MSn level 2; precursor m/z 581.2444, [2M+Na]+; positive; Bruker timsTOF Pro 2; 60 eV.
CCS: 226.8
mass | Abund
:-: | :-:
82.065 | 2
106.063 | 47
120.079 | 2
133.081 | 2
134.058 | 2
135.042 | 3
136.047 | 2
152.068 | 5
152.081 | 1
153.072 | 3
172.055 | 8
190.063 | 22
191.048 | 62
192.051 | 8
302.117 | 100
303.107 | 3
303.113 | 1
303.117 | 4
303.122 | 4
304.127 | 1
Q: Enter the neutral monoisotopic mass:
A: 279.1271
Q: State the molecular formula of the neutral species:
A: C15H18FNO3
Q: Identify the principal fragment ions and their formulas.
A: 302.117 C15H18FNNaO3+, 172.055 C11H7FN+, 106.063 C5H9NNa+
Q: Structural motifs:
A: carboxylic acid; amide; benzene ring; aryl fluoride
Q: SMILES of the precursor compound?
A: O=C(CCc1ccccc1F)NC1(C(=O)O)CCCC1
Q: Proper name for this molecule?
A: 1-[3-(2-fluorophenyl)propanamido]cyclopentane-1-carboxylic acid
